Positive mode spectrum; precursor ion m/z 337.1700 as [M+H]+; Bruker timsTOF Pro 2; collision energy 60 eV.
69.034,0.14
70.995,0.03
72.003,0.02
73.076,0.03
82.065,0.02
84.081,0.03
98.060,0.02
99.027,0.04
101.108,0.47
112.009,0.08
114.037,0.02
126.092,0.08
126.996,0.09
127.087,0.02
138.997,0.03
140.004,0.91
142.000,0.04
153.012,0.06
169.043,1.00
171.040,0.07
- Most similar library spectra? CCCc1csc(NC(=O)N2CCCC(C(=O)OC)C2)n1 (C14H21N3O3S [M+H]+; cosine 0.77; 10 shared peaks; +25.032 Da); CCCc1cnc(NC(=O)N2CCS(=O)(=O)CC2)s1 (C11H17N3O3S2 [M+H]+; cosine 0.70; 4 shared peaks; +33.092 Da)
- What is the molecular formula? C16H24N4O2S
- Structure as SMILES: CCCc1csc(NC(=O)N2CCCN(C(=O)C3CC3)CC2)n1
